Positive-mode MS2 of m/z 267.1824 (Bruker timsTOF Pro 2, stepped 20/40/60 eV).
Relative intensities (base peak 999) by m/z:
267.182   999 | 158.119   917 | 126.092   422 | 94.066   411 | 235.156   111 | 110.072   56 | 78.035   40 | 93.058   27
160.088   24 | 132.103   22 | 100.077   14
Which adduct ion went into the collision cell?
[M+H]+
Molecular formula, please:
C13H22N4O2
Which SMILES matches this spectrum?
COCCN1CC(OC)CC1c1nc(C2CC2)n[nH]1
Library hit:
3-cyclopropyl-5-[(2S,4R)-4-methoxy-1-(2-methoxyethyl)pyrrolidin-2-yl]-1H-1,2,4-triazole
